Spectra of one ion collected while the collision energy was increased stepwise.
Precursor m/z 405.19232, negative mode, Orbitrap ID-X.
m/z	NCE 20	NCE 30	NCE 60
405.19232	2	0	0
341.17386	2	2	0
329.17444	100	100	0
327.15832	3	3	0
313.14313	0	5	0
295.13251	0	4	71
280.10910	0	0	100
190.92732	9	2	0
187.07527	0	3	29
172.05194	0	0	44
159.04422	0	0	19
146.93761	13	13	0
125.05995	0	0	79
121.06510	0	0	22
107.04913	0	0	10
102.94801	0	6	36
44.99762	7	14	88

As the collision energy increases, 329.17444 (C20H25O4-) gives way to 280.10910 (C18H16O3-) as the dominant ion.
1. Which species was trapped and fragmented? [M+HCOO]-
2. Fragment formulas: 329.17444 C20H25O4-; 295.13251 C19H19O3-; 280.10910 C18H16O3-; 187.07527 C12H11O2-; 172.05194 C11H8O2-; 159.04422 C10H7O2-; 125.05995 C7H9O2-; 121.06510 C8H9O-
3. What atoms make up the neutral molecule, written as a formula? C21H28O5
4. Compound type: Hydroxysteroids
5. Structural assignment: CC12C=CC(=O)C=C1CCC1C2C(O)CC2(C)C1CCC2(O)C(=O)CO
6. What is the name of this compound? prednisolone
